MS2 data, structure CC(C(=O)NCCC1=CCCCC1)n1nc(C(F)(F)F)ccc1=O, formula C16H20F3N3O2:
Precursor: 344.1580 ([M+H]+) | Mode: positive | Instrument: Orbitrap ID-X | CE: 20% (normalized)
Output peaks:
67.0539   6 [C5H7+] / 109.1008   22 [C8H13+] / 126.1273   21 [C8H16N+] / 191.0425   14 [C7H6F3N2O+] / 219.0373   100 [C8H6F3N2O2+] / 236.0639   7 [C8H9F3N3O2+] / 344.1575   16 [C16H21F3N3O2+]
